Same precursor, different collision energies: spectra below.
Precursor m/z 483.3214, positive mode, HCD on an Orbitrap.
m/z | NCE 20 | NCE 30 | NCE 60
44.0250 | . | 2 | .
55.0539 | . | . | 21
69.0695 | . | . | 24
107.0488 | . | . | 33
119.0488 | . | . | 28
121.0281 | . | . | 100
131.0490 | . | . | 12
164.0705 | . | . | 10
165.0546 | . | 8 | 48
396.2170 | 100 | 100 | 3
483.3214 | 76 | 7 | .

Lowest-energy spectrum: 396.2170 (C24H30NO4+) on top. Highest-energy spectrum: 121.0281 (C7H5O2+) on top.
PRECURSOR_TYPE: [M]+
Can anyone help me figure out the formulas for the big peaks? 396.2170 C24H30NO4+; 131.0490 C9H7O+; 121.0281 C7H5O2+; 119.0488 C8H7O+; 107.0488 C7H7O+; 69.0695 C5H9+; 55.0539 C4H7+
What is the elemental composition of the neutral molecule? C29H43N2O4+
Class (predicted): Anilides
What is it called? Otilonium
In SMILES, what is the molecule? CCCCCCCCOc1ccccc1C(=O)Nc1ccc(C(=O)OCC[N+](C)(CC)CC)cc1
